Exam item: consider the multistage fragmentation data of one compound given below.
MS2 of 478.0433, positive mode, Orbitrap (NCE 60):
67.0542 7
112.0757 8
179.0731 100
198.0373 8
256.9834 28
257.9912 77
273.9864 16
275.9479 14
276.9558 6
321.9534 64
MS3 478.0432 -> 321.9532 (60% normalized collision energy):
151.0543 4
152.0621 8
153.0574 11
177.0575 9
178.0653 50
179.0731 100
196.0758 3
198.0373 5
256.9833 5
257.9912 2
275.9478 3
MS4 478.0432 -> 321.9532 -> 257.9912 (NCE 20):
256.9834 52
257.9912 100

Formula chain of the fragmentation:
C20H21BrN3O4S+ -(C7H12N2O2)-> C13H9BrNO2S+ -(O2S)-> C13H9BrN+
How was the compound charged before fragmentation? [M+H]+. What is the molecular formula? C20H20BrN3O4S. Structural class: Organoheterocyclic compounds > Benzothiazines. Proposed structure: NC(=O)C1CCN(C(=O)CN2c3ccc(Br)cc3-c3ccccc3S2(=O)=O)CC1. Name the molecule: 1-[(9-BROMO-5,5-DIOXIDO-6H-DIBENZO[C,E][1,2]THIAZIN-6-YL)ACETYL]-4-PIPERIDINECARBOXAMIDE.
